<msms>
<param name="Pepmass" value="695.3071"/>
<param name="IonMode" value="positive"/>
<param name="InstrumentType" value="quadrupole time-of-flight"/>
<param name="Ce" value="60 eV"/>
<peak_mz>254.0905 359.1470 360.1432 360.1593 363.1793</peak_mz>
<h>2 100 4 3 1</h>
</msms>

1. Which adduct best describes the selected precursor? [2M+Na]+
2. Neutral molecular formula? C19H20N4O2
3. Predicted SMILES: COc1ccccc1CC(=O)Nc1ccn(CCc2ccncc2)n1
